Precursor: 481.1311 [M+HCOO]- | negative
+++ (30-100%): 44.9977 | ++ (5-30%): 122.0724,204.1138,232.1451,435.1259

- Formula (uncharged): C20H25ClN4O3S
- What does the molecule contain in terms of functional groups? amide, sulfonamide, benzene ring, imidazole, aryl chloride
- Structure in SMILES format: CCn1c(CNC(=O)C2CCC2)nc2c1CN(S(=O)(=O)c1ccc(Cl)cc1)CC2
- Instrument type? Orbitrap ID-X, MSn scans merged into one pseudo-MS2
- Which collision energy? NCE 15/20/40/60 merged
